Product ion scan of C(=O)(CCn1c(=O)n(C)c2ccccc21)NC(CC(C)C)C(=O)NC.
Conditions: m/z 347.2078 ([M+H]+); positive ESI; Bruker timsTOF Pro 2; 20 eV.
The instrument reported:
S, over 30%: m/z 203.082 [C11H11N2O2+]
M, 5 to 30%: m/z 161.072 [C9H9N2O+], 288.171 [C16H22N3O2+], 316.166 [C17H22N3O3+]
Ion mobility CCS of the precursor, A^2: 185.8
